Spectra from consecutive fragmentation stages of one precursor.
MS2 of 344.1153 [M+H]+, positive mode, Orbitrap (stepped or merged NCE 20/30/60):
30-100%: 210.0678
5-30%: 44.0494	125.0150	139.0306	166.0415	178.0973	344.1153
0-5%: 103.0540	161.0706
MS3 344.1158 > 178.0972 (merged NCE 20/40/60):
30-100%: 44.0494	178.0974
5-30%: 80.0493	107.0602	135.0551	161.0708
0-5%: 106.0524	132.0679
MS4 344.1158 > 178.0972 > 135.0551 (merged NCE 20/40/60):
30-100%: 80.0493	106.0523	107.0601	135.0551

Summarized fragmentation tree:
C18H19ClN3O2+ -(C9H7ClO)-> C9H12N3O+ -(C2H5N)-> C7H7N2O+
Question: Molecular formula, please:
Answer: C18H18ClN3O2
Question: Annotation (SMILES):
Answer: O=C(CCc1cccc(Cl)c1)NCCn1cc(-c2ccoc2)cn1
